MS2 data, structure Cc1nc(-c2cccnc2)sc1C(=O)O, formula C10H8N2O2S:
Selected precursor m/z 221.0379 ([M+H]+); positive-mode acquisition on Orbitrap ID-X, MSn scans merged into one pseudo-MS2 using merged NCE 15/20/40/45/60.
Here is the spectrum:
abundant (>30%): 177.0481 [C9H9N2S+]; 221.0379 [C10H9N2O2S+] | less abundant (5-30%): 44.9793; 73.0104; 105.0445; 150.0371 | low abundance (<5%): 51.0229; 78.0337 [C5H4N+]; 96.0443; 152.0163
